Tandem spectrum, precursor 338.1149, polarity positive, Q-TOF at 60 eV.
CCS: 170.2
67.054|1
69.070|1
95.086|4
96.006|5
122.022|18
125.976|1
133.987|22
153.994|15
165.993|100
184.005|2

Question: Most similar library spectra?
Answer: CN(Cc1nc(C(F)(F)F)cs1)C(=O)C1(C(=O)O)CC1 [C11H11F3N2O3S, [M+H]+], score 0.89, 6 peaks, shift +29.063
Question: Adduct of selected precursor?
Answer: [M+H]+
Question: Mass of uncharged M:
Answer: 337.1072
Question: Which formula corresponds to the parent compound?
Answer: C13H18F3N3O2S
Question: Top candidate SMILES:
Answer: c1(CNC(=O)NC2CCOC(C)(C)C2)nc(C(F)(F)F)cs1
